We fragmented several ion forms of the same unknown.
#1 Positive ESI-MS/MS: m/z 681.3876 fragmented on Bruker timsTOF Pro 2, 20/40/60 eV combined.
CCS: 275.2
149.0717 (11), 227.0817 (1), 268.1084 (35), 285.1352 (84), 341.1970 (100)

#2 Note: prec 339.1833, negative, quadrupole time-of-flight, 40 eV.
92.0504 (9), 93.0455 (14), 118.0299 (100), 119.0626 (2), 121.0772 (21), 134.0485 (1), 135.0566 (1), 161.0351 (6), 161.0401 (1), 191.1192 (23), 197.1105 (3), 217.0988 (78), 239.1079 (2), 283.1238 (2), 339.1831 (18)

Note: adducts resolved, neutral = 340.1902 from 681.3876 as [2M+H]+, 340.1906 from 339.1833 as [M-H]-.
Which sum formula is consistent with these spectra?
C19H24N4O2
For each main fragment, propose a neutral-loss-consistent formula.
from the [2M+H]+ precursor, 341.1970 C19H25N4O2+, 285.1352 C15H17N4O2+, 268.1084 C15H14N3O2+, 149.0717 C8H9N2O+
Structure, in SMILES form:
CCc1nc(C)ncc1C(=O)Nc1ccc(C(=O)NC(C)(C)C)cc1
Identify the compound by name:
N-[4-(tert-butylcarbamoyl)phenyl]-4-ethyl-2-methylpyrimidine-5-carboxamide
